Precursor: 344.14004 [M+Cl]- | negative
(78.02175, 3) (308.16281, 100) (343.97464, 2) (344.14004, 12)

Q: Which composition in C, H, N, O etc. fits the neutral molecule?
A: C16H19N7
Q: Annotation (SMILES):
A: c1ccc(CN2CCC(Nc3ccc4nnnn4n3)CC2)cc1
Q: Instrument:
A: Orbitrap ID-X
Q: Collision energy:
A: 20% (normalized)
